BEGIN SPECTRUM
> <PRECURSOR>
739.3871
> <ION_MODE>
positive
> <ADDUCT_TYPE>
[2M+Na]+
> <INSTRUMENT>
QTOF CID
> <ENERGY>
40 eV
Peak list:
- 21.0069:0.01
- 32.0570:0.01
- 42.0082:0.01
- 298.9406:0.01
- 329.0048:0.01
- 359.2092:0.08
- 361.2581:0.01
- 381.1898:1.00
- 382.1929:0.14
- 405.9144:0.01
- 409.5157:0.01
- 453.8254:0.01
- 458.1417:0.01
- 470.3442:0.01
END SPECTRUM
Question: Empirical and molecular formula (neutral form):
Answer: C19H26N4O3
Question: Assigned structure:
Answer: COc1ccccc1CN(Cc1nnc2n1CCOC2)CC1CCCO1
